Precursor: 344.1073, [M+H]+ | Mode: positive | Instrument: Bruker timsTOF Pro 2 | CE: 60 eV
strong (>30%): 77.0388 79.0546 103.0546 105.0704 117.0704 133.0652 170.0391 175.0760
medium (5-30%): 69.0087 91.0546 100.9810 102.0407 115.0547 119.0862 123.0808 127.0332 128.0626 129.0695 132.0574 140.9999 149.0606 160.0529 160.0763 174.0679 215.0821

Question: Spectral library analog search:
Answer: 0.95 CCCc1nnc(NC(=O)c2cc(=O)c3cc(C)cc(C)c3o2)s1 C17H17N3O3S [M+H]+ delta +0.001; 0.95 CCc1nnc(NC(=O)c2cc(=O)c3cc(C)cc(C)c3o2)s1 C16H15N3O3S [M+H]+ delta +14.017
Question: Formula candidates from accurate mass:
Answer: C12H20F2NO6P (+1.1 ppm), C17H17N3O3S (+2.8 ppm), C10H22N3O6PS (+9.7 ppm); 80 CHNOPSFCl formulas within 10 ppm
Question: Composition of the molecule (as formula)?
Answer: C17H17N3O3S
Question: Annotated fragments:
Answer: 175.0760 C11H11O2+, 170.0391 C6H8N3OS+, 133.0652 C9H9O+, 117.0704 C9H9+, 77.0388 C6H5+
Question: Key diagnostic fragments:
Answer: 77.0388 = phenyl
Question: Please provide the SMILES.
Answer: CCCc1nnc(NC(=O)c2cc(=O)c3cc(C)c(C)cc3o2)s1
